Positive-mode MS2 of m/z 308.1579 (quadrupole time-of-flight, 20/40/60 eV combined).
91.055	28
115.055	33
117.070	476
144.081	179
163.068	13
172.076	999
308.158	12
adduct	[M+H]+
neutral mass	307.1496
formula	C16H19F2N3O
precursor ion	C16H20F2N3O+
fragments	172.076 C11H10NO+; 144.081 C10H10N+; 115.055 C9H7+
groups	amide; secondary amine; benzene ring; indole; piperazine
smiles	Cc1cc(C)c2cc(C(=O)N3CCNCC3C(F)F)[nH]c2c1
